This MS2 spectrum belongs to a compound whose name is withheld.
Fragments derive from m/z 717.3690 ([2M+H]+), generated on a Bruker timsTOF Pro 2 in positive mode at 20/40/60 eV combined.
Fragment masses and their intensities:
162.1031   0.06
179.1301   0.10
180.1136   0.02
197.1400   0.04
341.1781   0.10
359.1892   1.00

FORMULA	C19H23FN4O2
SMILES	Fc1cccc(C=CCC(=O)NCC2CC(c3nncn3C)CC2O)c1
